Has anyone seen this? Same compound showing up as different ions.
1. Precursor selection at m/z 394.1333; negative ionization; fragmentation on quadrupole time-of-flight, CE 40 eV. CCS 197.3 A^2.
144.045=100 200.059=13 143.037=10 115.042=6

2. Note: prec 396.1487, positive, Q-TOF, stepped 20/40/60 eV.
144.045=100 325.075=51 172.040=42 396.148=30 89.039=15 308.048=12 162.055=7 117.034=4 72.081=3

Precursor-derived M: 395.1406 from 394.1333 as [M-H]-; 395.1414 from 396.1487 as [M+H]+.
{"formula": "C22H22ClN3O2", "fragments": "from the [M-H]- precursor, 144.045 C9H6NO-, 115.042 C8H5N-", "name": "N-[2-(2-chlorophenyl)-2-(pyrrolidin-1-yl)ethyl]-1-oxo-1,2-dihydroisoquinoline-3-carboxamide", "smiles": "O=C(NCC(c1ccccc1Cl)N1CCCC1)c1cc2ccccc2c(=O)[nH]1"}
